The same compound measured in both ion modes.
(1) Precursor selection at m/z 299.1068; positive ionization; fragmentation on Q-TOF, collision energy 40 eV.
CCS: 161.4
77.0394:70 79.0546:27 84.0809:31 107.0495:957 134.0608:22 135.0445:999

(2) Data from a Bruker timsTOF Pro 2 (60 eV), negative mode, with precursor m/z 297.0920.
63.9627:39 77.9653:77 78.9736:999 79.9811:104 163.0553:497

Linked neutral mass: 298.0995 from 299.1068 as [M+H]+, 298.0993 from 297.0920 as [M-H]-
{"formula": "C13H18N2O4S", "fragments": "from the [M+H]+ precursor, 135.0445 C8H7O2+; 107.0495 C7H7O+; 84.0809 C5H10N+; 77.0394 C6H5+", "smiles": "CC1CCN(S(=O)(=O)NCc2ccc(C(=O)O)cc2)C1", "name": "4-({[(3-methylpyrrolidin-1-yl)sulfonyl]amino}methyl)benzoic acid"}
